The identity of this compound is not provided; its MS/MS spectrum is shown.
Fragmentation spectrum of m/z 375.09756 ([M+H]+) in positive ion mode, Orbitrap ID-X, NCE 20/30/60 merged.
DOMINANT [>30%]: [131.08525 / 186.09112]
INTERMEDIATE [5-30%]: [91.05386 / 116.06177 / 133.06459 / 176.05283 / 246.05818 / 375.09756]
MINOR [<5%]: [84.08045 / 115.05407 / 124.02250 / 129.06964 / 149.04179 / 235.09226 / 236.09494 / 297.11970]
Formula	C19H16F2N2O2S
Smiles	Cc1ccc(-c2cnc(SCC(=O)Nc3cc(F)ccc3F)o2)cc1C
